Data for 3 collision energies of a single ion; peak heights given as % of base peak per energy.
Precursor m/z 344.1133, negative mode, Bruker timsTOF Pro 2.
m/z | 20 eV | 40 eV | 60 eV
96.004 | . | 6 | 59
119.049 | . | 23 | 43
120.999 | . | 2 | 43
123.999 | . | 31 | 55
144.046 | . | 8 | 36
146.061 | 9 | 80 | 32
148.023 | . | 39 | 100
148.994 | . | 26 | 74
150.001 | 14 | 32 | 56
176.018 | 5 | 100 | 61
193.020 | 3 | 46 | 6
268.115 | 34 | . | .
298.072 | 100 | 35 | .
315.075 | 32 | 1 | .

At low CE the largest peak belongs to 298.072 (C17H13FNOS-); by high CE, 148.023 (C8H6NS-) is largest.
Question: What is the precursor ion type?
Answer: [M-H]-
Question: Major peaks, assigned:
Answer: 315.075 C17H14FNO2S-; 298.072 C17H13FNOS-; 268.115 C17H15FNO-; 193.020 C9H7NO2S-; 176.018 C9H6NOS-; 150.001 C7H4NOS-; 148.994 C7H3NOS-; 148.023 C8H6NS-
Question: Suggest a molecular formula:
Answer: C19H20FNO2S
Question: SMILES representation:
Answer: CCS(=O)c1ccccc1C(=O)NC1CC(c2ccc(F)cc2)C1
